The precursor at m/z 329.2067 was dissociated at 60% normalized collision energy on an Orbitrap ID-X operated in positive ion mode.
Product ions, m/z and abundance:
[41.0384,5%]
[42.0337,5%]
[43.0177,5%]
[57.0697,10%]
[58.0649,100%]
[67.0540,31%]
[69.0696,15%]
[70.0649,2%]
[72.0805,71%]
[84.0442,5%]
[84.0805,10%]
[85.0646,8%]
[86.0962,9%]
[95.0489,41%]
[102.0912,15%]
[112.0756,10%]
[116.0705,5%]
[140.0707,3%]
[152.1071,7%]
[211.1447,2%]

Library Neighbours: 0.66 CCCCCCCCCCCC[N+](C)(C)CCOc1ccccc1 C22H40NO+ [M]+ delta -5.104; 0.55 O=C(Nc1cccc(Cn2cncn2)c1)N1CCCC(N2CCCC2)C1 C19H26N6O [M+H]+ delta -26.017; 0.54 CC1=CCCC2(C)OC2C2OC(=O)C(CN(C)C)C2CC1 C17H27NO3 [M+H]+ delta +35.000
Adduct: [M+H]+
Neutral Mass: 328.1998
Formula: C16H28N2O5
Fragments: 102.0912 C5H12NO+; 84.0805 C5H10N+; 72.0805 C4H10N+; 58.0649 C3H8N+; 57.0697 C4H9+
Class: Carboxylic acids and derivatives / Amino acids, peptides, and analogues
Smiles: CCCC(NC(=O)OC(C)(C)C)C(OC(C)=O)C(=O)NC1CC1
